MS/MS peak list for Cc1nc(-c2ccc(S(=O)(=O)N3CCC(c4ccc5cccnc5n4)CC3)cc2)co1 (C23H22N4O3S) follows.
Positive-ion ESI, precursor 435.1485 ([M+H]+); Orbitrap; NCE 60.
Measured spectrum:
131.0604/11;132.0683/3;144.0683/6;157.0761/41;158.0601/8;158.0838/5;169.0762/16;170.0841/12;171.0918/100;181.0763/14;182.0841/28;183.0919/15;195.0919/5;197.1075/4;198.1027/4;212.1186/5
